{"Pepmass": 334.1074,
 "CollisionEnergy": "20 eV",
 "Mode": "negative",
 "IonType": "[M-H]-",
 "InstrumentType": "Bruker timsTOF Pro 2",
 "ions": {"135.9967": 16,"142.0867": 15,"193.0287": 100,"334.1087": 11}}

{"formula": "C15H18ClN5O2", "name": "2-[5-(4-chlorophenyl)-2H-1,2,3,4-tetrazol-2-yl]-N-(5,5-dimethyloxolan-3-yl)acetamide", "smiles": "CC1(C)CC(NC(=O)Cn2nnc(-c3ccc(Cl)cc3)n2)CO1"}
